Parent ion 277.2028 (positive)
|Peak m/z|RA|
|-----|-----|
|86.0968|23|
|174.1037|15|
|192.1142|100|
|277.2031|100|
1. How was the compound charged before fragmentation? [M+H]+
2. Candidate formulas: C15H24N4O (+1.9 ppm), C12H25FN4O2 (-2.3 ppm), C15H32S2 (+3.6 ppm), C14H29ClN2O (-4.8 ppm); 7 CHNOPSFCl formulas within 10 ppm
3. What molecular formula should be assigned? C15H24N4O
4. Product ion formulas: 192.1142 C10H14N3O+, 174.1037 C10H12N3+, 86.0968 C5H12N+
5. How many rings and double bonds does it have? 6
6. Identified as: 2-methyl-N-[2-methyl-2-(piperidin-1-yl)propyl]pyrimidine-4-carboxamide
7. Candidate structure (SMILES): Cc1nccc(C(=O)NCC(C)(C)N2CCCCC2)n1
8. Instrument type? Bruker timsTOF Pro 2
9. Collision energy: 20 eV
10. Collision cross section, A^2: 167.7
